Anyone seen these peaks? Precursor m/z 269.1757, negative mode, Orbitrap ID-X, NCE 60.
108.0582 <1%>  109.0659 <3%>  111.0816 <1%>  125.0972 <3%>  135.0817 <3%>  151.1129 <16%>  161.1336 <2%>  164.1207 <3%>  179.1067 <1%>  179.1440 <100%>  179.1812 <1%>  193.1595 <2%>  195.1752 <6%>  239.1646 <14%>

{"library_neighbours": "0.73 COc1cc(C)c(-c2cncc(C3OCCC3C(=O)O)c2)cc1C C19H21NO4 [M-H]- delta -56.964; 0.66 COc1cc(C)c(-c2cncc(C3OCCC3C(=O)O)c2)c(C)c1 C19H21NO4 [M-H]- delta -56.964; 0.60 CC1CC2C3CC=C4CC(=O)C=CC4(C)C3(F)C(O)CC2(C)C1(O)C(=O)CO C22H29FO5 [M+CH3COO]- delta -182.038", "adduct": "[M-H]-", "candidate_formulas": "C15H26O4 (-0.5 ppm), C16H27FS (+4.5 ppm)", "formula": "C15H26O4", "fragments": "239.1646 C14H23O3-; 195.1752 C13H23O-; 179.1440 C12H19O-; 164.1207 C11H16O-; 151.1129 C10H15O-", "neutral_losses": "CH2O (formaldehyde) to 239.1646", "rdbe": "3", "smiles": "CC1(C)CC(C)(CO)C2(O)C(C(=O)O)C(C)CCC12"}
